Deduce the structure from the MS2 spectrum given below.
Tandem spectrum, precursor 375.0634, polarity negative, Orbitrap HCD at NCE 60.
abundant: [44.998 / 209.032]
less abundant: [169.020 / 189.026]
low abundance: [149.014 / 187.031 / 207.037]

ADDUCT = [M+HCOO]-
FORMULA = C14H13F3N2O2S
SMILES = CC(CS(C)(=O)=O)n1ccc2c(C(F)(F)F)c(C#N)ccc21
